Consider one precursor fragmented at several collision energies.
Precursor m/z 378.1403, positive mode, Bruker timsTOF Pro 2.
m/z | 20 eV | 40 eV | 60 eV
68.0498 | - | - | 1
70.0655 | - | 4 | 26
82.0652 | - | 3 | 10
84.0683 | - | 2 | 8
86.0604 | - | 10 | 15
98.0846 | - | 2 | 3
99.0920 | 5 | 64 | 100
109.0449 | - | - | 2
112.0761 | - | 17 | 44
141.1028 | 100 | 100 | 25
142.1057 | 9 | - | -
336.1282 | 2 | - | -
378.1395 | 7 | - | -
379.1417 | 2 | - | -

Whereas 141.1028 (C7H13N2O+) is the most intense fragment under gentle conditions, 99.0920 (C5H11N2+) prevails under harsh ones.
ADDUCT	[M+H]+
FRAGMENTS	141.1028 C7H13N2O+, 112.0761 C6H10NO+, 99.0920 C5H11N2+, 86.0604 C4H8NO+, 82.0652 C5H8N+, 70.0655 C4H8N+
FORMULA	C17H20FN5O2S
SMILES	CC(=O)N1CCN(Cc2nnc(C(=O)NCc3ccc(F)cc3)s2)CC1
NAME	5-[(4-acetylpiperazin-1-yl)methyl]-N-[(4-fluorophenyl)methyl]-1,3,4-thiadiazole-2-carboxamide
